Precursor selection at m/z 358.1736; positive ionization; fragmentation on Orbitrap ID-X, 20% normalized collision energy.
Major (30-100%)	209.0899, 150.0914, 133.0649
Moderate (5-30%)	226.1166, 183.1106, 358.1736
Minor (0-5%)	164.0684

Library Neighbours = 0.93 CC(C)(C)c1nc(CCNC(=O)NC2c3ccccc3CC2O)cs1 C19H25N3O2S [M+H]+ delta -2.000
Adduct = [M+H]+
Neutral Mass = 357.1664
Formula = C17H22F3N3O2
Precursor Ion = C17H23F3N3O2+
Smiles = O=C(NCC1CCN(CC(F)(F)F)C1)NC1c2ccccc2CC1O
